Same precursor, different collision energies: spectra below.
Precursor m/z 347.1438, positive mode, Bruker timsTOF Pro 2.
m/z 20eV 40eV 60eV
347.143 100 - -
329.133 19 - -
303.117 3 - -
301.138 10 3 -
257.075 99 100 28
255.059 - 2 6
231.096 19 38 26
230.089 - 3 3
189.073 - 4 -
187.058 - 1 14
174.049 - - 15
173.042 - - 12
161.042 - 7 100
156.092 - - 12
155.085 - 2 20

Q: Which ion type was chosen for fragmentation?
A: [M+H]+
Q: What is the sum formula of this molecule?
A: C18H22N2O3S
Q: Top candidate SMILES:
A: Cc1sc(NC(=O)C(C)(O)C(C)O)nc1-c1ccc2c(c1)CCC2
